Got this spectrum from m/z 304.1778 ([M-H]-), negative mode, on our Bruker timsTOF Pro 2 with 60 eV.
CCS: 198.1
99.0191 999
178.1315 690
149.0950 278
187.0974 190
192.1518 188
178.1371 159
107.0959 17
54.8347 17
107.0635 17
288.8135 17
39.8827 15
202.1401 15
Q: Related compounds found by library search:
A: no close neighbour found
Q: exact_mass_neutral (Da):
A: 305.1852
Q: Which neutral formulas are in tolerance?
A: C15H23N5O2 (-0.3 ppm), C15H31NOS2 (+1.2 ppm), C10H23F4N5O (+3.9 ppm), C14H27NO6 (+4.1 ppm), C13H28N3O3P (-5.7 ppm); 10 CHNOPSFCl formulas within 10 ppm
Q: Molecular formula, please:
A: C15H23N5O2
Q: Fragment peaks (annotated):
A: 192.1518 C11H18N3-, 187.0974 C10H11N4-, 99.0191 C3H3N2O2-
Q: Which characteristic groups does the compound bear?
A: imide, urea, pyrimidine
Q: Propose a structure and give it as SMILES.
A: CC(C)c1cc(NCCN2C(=O)CNC2=O)nc(C(C)C)n1
Q: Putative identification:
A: 3-(2-{[2,6-bis(propan-2-yl)pyrimidin-4-yl]amino}ethyl)imidazolidine-2,4-dione
